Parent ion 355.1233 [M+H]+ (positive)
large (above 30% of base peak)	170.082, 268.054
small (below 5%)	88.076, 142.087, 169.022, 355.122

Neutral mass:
354.1146
Formula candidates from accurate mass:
C8H22ClF2N6O3P (+3.6 ppm), C17H20ClFN2O3 (+3.9 ppm), C17H17F3N2O3 (-8.8 ppm); 95 CHNOPSFCl formulas within 10 ppm
Write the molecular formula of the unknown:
C17H20ClFN2O3
Which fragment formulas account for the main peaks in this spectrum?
268.054 C13H12ClFNO2+; 170.082 C8H12NO3+; 169.022 C9H7ClF+; 88.076 C4H10NO+
Structure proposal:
O=C(CCC(=O)N1CCOCC1)NC1CC1c1c(F)cccc1Cl
MS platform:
Bruker timsTOF Pro 2
Collision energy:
20 eV
Collision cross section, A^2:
188.6
